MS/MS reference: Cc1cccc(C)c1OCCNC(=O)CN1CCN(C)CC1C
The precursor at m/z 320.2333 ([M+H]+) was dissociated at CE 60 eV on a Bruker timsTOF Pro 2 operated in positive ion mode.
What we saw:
112.1002 100 C6H12N2+
97.0767 29 C5H9N2+
84.0809 28 C5H10N+
70.0654 19 C4H8N+
127.1239 7 C7H15N2+
111.0922 7 C6H11N2+
82.0649 3 C5H8N+
83.0608 3 C4H7N2+
